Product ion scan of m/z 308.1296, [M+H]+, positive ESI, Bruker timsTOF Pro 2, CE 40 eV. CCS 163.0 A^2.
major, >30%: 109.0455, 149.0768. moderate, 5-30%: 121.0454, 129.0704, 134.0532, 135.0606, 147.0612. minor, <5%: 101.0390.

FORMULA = C16H18FNO4
SMILES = OC(=O)C1CN(C(=O)C2(c3cccc(F)c3)CCC2)CCO1
NAME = 4-[1-(3-fluorophenyl)cyclobutanecarbonyl]morpholine-2-carboxylic acid
